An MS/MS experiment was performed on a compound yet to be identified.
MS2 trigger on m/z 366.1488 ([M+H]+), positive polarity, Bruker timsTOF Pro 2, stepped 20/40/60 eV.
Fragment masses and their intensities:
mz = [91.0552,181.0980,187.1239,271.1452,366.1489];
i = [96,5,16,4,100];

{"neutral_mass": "365.1409", "precursor_ion": "C17H24N3O4S+", "fragments": "271.1452 C16H19N2O2+, 187.1239 C12H15N2+, 181.0980 C9H13N2O2+, 91.0552 C7H7+", "diagnostic_ions": "91.0552 = benzyl/tropylium", "formula": "C17H23N3O4S", "rdbe": "8", "groups": "ester, sulfonamide, benzene ring, pyrazole", "smiles": "CCOC(=O)C(NS(C)(=O)=O)c1c(C)nn(Cc2ccccc2)c1C"}
